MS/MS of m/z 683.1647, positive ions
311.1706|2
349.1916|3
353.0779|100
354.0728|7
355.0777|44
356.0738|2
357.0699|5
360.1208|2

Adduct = [2M+Na]+
Formula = C16H15ClN4O2
Precursor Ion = C32H30Cl2N8NaO4+
Instrument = Bruker timsTOF Pro 2
Collision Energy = 20 eV
Ccs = 247.1
